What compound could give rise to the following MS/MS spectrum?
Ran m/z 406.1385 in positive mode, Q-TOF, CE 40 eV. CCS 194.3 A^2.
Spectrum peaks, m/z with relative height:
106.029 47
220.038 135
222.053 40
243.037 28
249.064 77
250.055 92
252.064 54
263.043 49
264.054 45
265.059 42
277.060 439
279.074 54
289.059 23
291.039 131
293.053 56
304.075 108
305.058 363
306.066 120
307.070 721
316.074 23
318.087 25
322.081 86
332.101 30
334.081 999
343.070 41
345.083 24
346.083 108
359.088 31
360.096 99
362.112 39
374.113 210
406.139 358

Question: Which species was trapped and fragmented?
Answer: [M+H]+
Question: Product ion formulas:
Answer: 374.113 C19H15F3N3O2+; 334.081 C16H11F3N3O2+; 307.070 C15H10F3N2O2+
Question: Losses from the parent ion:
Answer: CH4O (methanol) to 374.113
Question: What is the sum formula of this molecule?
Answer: C20H18F3N3O3
Question: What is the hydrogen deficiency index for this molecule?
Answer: 12
Question: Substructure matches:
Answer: amide; methoxy; benzene ring; pyridine; trifluoromethyl
Question: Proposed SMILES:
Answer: COCC1CN(C(=O)c2cc(-c3cccc(C(F)(F)F)c3)nc3onc(C)c23)C1
Question: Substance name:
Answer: 3-(methoxymethyl)-1-{3-methyl-6-[3-(trifluoromethyl)phenyl]-[1,2]oxazolo[5,4-b]pyridine-4-carbonyl}azetidine
